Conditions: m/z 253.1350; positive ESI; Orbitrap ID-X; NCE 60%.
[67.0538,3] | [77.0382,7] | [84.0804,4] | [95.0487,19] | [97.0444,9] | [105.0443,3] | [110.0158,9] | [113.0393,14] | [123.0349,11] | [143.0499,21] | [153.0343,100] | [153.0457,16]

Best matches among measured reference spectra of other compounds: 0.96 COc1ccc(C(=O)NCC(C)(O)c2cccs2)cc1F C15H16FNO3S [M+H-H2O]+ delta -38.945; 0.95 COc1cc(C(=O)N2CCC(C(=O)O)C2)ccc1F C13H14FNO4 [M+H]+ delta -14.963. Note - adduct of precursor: [M+H]+. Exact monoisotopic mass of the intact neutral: 252.1274. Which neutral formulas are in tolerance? C13H17FN2O2 (+1.3 ppm), C6H17FN8S (-1.5 ppm), C15H21ClO (-1.5 ppm), C10H18F2N2O3 (-3.3 ppm); 6 CHNOPSFCl formulas within 5 ppm. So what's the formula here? C13H17FN2O2. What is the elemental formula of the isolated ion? C13H18FN2O2+. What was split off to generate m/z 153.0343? C5H12N2. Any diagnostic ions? 77.0382 = phenyl. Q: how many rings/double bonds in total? 6. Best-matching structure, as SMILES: COc1ccc(C(=O)NCC2(CN)CC2)cc1F.
